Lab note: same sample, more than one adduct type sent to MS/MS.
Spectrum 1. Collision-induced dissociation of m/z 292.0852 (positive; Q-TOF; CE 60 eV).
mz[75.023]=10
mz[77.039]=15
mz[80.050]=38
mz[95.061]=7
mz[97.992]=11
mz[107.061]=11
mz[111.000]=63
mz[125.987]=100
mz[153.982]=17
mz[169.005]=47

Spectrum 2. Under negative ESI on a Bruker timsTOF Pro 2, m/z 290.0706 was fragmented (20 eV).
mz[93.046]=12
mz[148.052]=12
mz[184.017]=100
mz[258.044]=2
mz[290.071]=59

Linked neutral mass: 291.0779 from 292.0852 as [M+H]+; 291.0779 from 290.0706 as [M-H]-
1. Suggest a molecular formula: C14H14ClN3O2
2. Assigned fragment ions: from the [M-H]- precursor, 184.017 C8H7ClNO2-; 148.052 C7H6N3O-; 93.046 C5H5N2-
3. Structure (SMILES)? COc1cc(Cl)ccc1C(=O)N1CCc2nc[nH]c2C1
4. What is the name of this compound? 5-(4-CHLORO-2-METHOXYBENZOYL)-4,5,6,7-TETRAHYDRO-1H-IMIDAZO[4,5-C]PYRIDINE
